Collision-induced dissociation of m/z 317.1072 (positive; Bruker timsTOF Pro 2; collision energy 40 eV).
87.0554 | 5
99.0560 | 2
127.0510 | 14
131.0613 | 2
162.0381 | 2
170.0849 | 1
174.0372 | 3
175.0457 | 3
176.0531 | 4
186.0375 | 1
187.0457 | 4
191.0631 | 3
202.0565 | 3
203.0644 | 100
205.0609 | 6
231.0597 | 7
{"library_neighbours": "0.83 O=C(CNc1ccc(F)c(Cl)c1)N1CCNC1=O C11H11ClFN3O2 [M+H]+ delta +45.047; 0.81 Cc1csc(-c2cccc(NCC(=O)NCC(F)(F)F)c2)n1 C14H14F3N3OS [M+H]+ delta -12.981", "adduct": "[M+H]+", "neutral_mass": "316.0994", "candidate_formulas": "C15H22ClO3P (+1.3 ppm), C15H16N4O2S (+1.7 ppm), C13H26Cl2O2S (-9.9 ppm); 61 CHNOPSFCl formulas within 10 ppm", "formula": "C15H16N4O2S", "name": "1-(2-{[3-(4-methyl-1,3-thiazol-2-yl)phenyl]amino}acetyl)imidazolidin-2-one", "smiles": "Cc1csc(-c2cccc(NCC(=O)N3CCNC3=O)c2)n1"}
